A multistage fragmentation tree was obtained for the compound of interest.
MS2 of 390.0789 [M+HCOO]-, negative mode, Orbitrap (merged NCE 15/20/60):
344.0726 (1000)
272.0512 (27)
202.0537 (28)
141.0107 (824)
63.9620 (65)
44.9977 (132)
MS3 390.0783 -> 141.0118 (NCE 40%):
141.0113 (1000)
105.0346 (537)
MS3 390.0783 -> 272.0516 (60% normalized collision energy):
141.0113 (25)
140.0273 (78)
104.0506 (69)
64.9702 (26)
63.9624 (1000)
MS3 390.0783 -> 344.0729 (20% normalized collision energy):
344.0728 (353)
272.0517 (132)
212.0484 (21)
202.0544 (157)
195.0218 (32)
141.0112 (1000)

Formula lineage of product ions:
C16H21ClNO6S- -(C9H15NO5S)-> C7H6ClO-
C16H21ClNO6S- -(C4H6O4)-> C12H15ClNO2S-
C16H21ClNO6S- -(CH2O2)-> C15H19ClNO4S-
- Based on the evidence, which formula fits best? C15H20ClNO4S
- What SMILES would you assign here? Cc1ccc(Cl)c(OC(C)C(=O)NC2CCS(=O)(=O)CC2)c1
